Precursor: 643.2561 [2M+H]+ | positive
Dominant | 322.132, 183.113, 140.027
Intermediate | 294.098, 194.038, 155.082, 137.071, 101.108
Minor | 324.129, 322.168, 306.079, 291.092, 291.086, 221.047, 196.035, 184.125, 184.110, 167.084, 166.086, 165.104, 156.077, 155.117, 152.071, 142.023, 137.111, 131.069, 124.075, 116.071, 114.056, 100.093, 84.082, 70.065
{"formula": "C16H20ClN3O2", "smiles": "CN(C(=O)C1CC(=O)N(c2ccccc2Cl)C1)C1CCNC1", "instrument": "Bruker timsTOF Pro 2", "collision_energy": "60 eV", "ccs": "242.1"}
